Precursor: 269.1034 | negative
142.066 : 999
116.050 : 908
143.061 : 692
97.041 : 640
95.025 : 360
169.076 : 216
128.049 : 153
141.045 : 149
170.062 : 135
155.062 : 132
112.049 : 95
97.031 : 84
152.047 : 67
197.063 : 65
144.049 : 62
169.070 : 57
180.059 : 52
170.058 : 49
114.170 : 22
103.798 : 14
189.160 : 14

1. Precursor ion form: [M-H]-
2. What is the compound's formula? C14H14N4O2
3. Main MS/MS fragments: 128.049 C9H6N-; 116.050 C8H6N-; 112.049 C4H6N3O-; 97.041 C4H5N2O-; 95.025 C4H3N2O-
4. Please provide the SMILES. c12ccccc1c(Cc1nc(CC(=O)NC)no1)c[nH]2
5. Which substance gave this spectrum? 2-{5-[(1H-indol-3-yl)methyl]-1,2,4-oxadiazol-3-yl}-N-methylacetamide
6. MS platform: Bruker timsTOF Pro 2
7. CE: 40 eV
8. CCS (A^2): 159.4
